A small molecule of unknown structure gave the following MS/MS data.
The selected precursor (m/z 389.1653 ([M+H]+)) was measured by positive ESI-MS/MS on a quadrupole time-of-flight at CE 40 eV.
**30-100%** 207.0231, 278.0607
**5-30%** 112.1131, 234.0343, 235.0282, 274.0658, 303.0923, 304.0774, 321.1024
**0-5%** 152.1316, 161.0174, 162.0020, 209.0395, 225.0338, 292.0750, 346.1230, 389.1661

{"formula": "C19H24N4O3S", "smiles": "NS(=O)(=O)c1cccc2c(C(=O)N3CCN(C4CCCC4)CC3)nccc12"}
